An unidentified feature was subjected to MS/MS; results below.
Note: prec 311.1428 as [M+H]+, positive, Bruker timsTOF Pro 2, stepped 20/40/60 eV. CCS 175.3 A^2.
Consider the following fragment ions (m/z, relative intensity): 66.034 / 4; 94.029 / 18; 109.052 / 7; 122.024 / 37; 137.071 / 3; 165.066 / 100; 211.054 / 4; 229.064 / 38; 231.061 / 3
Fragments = 229.064 C9H13N2O3S+; 211.054 C9H11N2O2S+; 165.066 C8H9N2O2+; 137.071 C7H9N2O+; 122.024 C6H4NO2+; 109.052 C6H7NO+; 94.029 C5H4NO+; 66.034 C4H4N+
Formula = C15H22N2O3S
Smiles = CS(=O)CCNC(=O)c1ccnc(OC2CCCCC2)c1
Name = 2-(cyclohexyloxy)-N-(2-methanesulfinylethyl)pyridine-4-carboxamide
